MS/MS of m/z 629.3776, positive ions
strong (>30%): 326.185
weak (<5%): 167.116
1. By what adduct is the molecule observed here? [2M+Na]+
2. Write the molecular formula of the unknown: C17H25N3O2
3. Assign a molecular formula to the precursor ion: C34H50N6NaO4+
4. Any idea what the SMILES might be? CCC(C)NC(=O)C(C)NC(=O)NC1CC1c1ccccc1
5. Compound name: N-(butan-2-yl)-2-{[(2-phenylcyclopropyl)carbamoyl]amino}propanamide
6. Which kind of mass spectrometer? Bruker timsTOF Pro 2
7. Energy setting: stepped 20/40/60 eV
8. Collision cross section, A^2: 261.4
